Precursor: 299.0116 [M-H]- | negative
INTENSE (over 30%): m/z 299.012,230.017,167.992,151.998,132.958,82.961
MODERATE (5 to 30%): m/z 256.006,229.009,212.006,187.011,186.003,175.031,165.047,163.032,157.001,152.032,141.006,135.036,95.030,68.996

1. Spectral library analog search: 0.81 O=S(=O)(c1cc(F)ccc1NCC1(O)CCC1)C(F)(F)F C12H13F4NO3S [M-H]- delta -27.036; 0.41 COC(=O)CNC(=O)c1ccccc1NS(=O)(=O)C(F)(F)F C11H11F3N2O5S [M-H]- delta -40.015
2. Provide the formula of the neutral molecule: C9H8F4N2O3S
3. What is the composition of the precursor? C9H7F4N2O3S-
4. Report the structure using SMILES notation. NC(=O)CNc1ccc(F)cc1S(=O)(=O)C(F)(F)F
5. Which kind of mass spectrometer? Bruker timsTOF Pro 2
6. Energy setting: 20/40/60 eV combined
7. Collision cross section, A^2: 148.3
